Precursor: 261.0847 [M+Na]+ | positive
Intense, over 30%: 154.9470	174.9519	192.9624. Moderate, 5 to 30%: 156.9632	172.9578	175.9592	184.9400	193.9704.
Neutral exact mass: 238.0954. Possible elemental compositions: C11H14N2O4 (+0.5 ppm), C11H20ClFS (-1.5 ppm), C6H15ClN6O2 (+4.1 ppm), C8H15FN2O5 (-4.3 ppm); 5 CHNOPSFCl formulas within 5 ppm. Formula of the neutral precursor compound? C11H14N2O4. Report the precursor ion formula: C11H14N2NaO4+. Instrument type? Orbitrap ID-X. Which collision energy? NCE 30.
